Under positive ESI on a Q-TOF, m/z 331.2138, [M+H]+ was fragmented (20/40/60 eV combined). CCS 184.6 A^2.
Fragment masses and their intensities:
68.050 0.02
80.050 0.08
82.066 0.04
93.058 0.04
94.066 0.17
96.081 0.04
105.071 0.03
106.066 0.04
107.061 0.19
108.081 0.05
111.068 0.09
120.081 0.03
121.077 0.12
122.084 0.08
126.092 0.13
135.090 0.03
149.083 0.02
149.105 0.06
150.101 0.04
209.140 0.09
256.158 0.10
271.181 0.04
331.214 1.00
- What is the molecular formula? C18H26N4O2
- Structure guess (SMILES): COC1CN(CCOc2cc(C)ccc2C)CC1c1cn(C)nn1
